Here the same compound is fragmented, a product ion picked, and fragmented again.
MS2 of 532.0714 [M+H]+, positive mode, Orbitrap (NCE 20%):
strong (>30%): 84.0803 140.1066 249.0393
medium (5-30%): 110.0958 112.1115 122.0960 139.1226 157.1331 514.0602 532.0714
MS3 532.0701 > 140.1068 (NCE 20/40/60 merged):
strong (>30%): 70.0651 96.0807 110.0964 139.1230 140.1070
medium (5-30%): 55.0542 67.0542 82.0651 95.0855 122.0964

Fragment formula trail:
C21H22F3IN3O2+ -(C13H8F3IN2O)-> C8H14NO+
{"formula": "C21H21F3IN3O2", "smiles": "Ic1ccc(Nc2c(C(=O)N3CC(O)(C4CCCCN4)C3)ccc(F)c2F)c(F)c1", "name": "Cobimetinib"}
